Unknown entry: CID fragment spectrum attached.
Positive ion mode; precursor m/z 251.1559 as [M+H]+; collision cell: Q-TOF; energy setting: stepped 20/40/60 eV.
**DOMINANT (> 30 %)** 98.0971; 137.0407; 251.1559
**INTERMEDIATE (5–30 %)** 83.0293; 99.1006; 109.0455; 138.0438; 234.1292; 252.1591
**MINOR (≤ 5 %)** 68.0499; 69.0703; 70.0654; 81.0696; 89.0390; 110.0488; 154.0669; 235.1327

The [M+H]+ assignment implies a neutral mass of 251.1559 - 1.0073 = 250.1486 Da.
Entry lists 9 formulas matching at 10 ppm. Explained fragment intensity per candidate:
C14H19FN2O +1.9 ppm, 87%
C11H20F2N2O2 -2.6 ppm, 70%
C17H18N2 +6.5 ppm, 70%
C14H22N2S -7.0 ppm, 69%
With C14H19FN2O, the peak at m/z 109.0455 becomes C7H6F+; with C17H18N2 it stays unassigned.
Consensus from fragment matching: C14H19FN2O (+1.9 ppm error, RDBE 6).
Fragment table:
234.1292 C14H17FNO+, loss of ammonia (H3N)
137.0407 C8H6FO+, loss of C6H14N2
109.0455 C7H6F+, loss of C7H14N2O; fluorobenzyl
98.0971 C6H12N+, loss of C8H8FNO
69.0703 C5H9+, loss of C9H11FN2O
For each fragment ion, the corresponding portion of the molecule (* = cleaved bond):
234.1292 *CCC(C)C(C*)NC(=O)c1cc(C)ccc1F
137.0407 *C(=O)c1cc(C)ccc1F
109.0455 *c1cc(C)ccc1F
98.0971 *C1CNCCC1C
Output: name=2-fluoro-5-methyl-N-(4-methylpiperidin-3-yl)benzamide; formula=C14H19FN2O; smiles=c1(C)ccc(F)c(C(=O)NC2CNCCC2C)c1
